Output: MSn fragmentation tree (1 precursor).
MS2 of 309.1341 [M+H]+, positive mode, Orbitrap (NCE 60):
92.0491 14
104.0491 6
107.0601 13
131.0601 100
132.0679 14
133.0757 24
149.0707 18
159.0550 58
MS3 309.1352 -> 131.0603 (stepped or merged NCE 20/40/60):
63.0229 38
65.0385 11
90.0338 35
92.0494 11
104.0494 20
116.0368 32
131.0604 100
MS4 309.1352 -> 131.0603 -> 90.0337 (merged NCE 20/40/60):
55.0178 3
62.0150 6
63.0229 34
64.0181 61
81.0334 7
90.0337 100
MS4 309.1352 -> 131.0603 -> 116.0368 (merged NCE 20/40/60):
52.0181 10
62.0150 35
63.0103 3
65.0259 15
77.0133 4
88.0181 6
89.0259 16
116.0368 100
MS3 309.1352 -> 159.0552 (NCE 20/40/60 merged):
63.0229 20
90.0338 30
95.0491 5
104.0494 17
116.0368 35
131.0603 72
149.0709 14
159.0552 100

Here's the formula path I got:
C17H17N4O2+ -(C9H10N2O2)-> C8H7N2+ -(C2H3N)-> C6H4N+
C17H17N4O2+ -(C9H10N2O2)-> C8H7N2+ -(CH3)-> C7H4N2+
C17H17N4O2+ -(C8H10N2O)-> C9H7N2O+
Question: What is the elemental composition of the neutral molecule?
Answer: C17H16N4O2
Question: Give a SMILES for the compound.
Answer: CC(=O)Nc1ccc(NC(=O)c2cccc3ncn(C)c23)cc1
